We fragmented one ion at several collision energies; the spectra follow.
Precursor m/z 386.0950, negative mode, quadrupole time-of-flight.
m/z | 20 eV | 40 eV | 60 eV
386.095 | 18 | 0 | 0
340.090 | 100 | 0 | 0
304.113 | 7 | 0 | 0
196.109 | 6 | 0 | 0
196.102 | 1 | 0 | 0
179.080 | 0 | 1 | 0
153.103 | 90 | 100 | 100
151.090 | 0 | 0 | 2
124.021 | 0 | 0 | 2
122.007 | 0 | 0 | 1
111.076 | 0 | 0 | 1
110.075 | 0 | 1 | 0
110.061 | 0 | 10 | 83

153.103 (C8H13N2O-) becomes the base peak at high energy, while 340.090 (C15H19ClN3O2S-) holds that role at low energy.
- What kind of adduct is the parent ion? [M+HCOO]-
- Major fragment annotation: 340.090 C15H19ClN3O2S-, 153.103 C8H13N2O-, 110.061 C6H8NO-
- State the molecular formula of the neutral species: C15H20ClN3O2S
- Report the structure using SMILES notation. NC(=O)C12CCCC1CN(C(=O)NCCc1ccc(Cl)s1)C2
